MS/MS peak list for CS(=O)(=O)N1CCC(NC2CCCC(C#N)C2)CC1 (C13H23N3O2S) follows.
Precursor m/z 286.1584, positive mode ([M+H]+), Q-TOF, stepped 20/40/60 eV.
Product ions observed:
(286.1570 100)[C13H24N3O2S+] (176.1224 11) (162.0588 75)[C6H12NO2S+] (108.0106 16)[C2H6NO2S+] (92.0485 10)[C6H6N+] (84.0810 97)[C5H10N+] (83.0740 11)[C5H9N+] (81.0687 10)[C6H9+]
Ion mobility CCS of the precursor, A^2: 166.8
